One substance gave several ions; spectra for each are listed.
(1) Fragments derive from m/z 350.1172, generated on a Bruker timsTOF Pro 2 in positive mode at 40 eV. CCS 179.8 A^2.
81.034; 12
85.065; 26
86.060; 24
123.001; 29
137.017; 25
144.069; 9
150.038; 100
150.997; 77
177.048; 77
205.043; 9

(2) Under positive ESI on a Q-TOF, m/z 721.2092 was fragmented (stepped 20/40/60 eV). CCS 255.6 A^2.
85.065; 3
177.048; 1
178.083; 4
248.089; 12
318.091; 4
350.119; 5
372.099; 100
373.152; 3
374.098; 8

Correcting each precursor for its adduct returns 349.1099 from 350.1172 as [M+H]+; 349.1100 from 721.2092 as [2M+Na]+.
{"formula": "C16H19N3O4S", "fragments": "from the [2M+Na]+ precursor, 372.099 C16H19N3NaO4S+, 85.065 C5H9O+", "smiles": "COC(C(=O)N1CCOCC1c1nc(-c2cccs2)no1)C1CC1"}
